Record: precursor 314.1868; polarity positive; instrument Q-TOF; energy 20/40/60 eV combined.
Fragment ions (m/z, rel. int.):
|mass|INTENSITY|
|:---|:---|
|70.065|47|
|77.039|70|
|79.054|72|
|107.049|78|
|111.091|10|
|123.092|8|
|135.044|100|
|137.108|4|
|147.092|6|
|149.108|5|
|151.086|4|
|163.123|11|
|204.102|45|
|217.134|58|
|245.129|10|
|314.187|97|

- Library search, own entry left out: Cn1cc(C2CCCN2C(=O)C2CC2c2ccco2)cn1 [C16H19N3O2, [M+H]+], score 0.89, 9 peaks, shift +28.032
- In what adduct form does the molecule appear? [M+H]+
- what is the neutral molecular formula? C18H23N3O2
- Functional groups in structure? amide, pyrrolidine, furan, pyrazole
- Predicted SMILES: Cc1nn(C)c(C)c1C1CCCN1C(=O)C1CC1c1ccco1
